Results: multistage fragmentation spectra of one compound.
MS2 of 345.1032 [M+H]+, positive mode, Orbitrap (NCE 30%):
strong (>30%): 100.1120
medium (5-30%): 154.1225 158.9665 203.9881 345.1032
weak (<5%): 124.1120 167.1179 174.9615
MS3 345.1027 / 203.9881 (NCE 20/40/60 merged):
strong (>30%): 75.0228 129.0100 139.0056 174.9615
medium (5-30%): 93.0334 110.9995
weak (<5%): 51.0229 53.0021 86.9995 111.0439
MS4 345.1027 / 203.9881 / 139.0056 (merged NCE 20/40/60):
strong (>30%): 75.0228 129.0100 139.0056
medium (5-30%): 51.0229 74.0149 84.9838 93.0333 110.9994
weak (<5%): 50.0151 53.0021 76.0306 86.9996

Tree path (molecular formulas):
C15H22ClN2O3S+, minus C8H15NO gives C7H7ClNO2S+
{"formula": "C15H21ClN2O3S", "smiles": "CC1CCN(C(=O)CCNS(=O)(=O)c2ccc(Cl)cc2)CC1"}
